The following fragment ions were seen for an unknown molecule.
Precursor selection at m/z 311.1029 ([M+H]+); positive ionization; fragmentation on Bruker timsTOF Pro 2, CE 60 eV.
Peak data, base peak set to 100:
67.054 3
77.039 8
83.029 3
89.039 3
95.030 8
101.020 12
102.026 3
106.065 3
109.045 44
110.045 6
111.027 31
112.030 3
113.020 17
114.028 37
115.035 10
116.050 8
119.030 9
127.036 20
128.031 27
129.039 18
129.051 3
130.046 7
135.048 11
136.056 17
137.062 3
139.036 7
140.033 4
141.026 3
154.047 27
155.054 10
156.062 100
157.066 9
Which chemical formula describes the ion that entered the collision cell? C15H17F2N2OS+. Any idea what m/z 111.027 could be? C6H7S+. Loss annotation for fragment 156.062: C7H9NOS. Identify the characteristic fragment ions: 109.045 = fluorobenzyl. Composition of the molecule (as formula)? C15H16F2N2OS. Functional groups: amide; aniline nitrogen; benzene ring; thiophene; aryl fluoride. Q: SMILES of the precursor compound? CC(Nc1ccc(F)c(F)c1)C(=O)NCCc1cccs1.
